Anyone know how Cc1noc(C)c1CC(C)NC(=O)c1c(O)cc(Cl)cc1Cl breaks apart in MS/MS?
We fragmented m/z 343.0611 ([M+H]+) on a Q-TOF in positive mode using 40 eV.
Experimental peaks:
add_peak(188.951, 100)
add_peak(155.119, 84)
add_peak(138.092, 81)
add_peak(96.082, 71)
add_peak(95.073, 18)
add_peak(81.057, 13)
Ion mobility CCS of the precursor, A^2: 174.8
